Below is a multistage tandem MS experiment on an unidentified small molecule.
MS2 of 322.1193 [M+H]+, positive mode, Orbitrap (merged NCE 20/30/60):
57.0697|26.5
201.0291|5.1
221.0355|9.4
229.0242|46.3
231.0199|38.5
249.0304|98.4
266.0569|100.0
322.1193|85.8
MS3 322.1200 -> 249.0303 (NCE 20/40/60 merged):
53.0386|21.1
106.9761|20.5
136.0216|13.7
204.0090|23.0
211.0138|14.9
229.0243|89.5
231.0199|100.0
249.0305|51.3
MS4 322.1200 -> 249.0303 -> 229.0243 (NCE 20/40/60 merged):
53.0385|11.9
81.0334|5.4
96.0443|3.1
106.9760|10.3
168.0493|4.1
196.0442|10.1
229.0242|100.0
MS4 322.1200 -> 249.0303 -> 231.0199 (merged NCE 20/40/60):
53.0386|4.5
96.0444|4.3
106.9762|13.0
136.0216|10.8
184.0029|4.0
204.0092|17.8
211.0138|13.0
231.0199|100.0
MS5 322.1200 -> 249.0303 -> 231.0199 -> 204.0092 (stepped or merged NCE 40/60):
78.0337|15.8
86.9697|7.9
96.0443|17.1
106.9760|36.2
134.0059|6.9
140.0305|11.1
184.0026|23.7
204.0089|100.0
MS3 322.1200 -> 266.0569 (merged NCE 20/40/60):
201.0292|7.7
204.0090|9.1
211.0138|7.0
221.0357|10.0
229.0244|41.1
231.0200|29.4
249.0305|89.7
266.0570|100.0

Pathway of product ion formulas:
C13H19F3N3OS+ -(C4H11N)-> C9H8F3N2OS+ -(FH)-> C9H7F2N2OS+
C13H19F3N3OS+ -(C4H11N)-> C9H8F3N2OS+ -(H2O)-> C9H6F3N2S+ -(CHN)-> C8H5F3NS+
C13H19F3N3OS+ -(C4H8)-> C9H11F3N3OS+
formula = C13H18F3N3OS
smiles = CC(C)(C)NC(=O)C1CCN(c2nc(C(F)(F)F)cs2)C1
